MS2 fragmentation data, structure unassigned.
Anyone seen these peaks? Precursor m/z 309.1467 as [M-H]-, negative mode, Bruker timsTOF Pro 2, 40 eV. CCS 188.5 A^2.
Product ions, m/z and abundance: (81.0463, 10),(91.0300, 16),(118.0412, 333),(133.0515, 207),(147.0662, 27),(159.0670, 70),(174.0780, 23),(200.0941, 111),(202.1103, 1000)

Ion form [M-H]-; neutral M computed as 309.1467 + 1.0073 = 310.1540.
Elemental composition C16H18N6O (-0.8 ppm, RDBE 11), picked from 31 formulas within 10 ppm.
The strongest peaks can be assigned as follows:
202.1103 C10H12N5-, loss of C6H5NO
200.0941 C10H10N5-, loss of C6H7NO
159.0670 C8H7N4-, loss of C8H10N2O
133.0515 C6H5N4-, loss of C10H12N2O
118.0412 C6H4N3-, loss of C10H13N3O
Best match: N-{imidazo[1,2-b]pyridazin-6-yl}-1-(2-methyl-1H-pyrrole-3-carbonyl)pyrrolidin-3-amine (C16H18N6O), SMILES Cc1[nH]ccc1C(=O)N1CCC(Nc2ccc3nccn3n2)C1
